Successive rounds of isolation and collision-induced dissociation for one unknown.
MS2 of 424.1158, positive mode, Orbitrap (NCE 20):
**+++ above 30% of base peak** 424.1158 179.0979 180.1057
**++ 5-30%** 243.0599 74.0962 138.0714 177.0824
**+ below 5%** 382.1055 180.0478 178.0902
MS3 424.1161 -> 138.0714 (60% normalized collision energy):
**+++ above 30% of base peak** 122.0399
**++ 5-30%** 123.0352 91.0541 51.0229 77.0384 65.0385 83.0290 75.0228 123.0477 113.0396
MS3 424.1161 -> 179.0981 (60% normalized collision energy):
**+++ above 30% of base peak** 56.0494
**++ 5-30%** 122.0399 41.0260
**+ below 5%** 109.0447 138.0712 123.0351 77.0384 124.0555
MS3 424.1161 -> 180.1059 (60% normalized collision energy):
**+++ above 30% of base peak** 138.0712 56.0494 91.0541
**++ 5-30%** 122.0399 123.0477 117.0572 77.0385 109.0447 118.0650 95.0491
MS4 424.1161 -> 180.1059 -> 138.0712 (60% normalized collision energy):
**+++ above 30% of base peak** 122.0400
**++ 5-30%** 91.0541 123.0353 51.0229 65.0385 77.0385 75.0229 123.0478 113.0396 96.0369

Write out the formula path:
C19H23FN3O3S2+ -(C11H14N2O3S2)-> C8H9FN+
C19H23FN3O3S2+ -(C9H11NO3S2)-> C10H12FN2+
- Which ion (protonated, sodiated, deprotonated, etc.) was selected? [M+H]+
- What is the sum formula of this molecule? C19H22FN3O3S2
- Name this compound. 1-(2-{[4-(2-FLUOROPHENYL)PIPERAZIN-1-YL]SULFONYL}-4H,5H,6H,7H-THIENO[3,2-C]PYRIDIN-5-YL)ETHAN-1-ONE
- Best-matching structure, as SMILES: CC(=O)N1CCc2sc(S(=O)(=O)N3CCN(c4ccccc4F)CC3)cc2C1
